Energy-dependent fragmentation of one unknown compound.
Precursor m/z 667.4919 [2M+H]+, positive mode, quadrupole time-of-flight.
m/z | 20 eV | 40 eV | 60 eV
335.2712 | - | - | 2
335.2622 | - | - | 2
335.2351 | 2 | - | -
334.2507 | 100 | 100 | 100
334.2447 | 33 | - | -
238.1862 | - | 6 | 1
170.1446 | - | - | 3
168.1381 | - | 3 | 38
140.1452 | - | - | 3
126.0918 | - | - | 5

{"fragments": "334.2507 C19H32N3O2+, 168.1381 C10H18NO+", "formula": "C19H31N3O2", "smiles": "CC(C)(C)C1CCCN(C(=O)C2CCOC2c2cnn(C)c2C)C1"}
